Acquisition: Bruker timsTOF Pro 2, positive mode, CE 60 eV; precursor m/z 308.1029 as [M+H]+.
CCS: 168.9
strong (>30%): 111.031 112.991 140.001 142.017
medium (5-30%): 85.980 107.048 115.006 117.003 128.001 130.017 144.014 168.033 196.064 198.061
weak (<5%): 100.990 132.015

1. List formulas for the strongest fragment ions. 142.017 C5H5ClN3+, 140.001 C5H3ClN3+, 115.006 C4H4ClN2+, 112.991 C4H2ClN2+, 111.031 C3H3N4O+
2. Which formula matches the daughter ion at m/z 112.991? C4H2ClN2+
3. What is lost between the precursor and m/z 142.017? C7H10N4O
4. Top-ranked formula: C12H14ClN7O
5. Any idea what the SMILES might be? O=C(Nc1nnc[nH]1)c1nc(N2CCCCC2)ncc1Cl
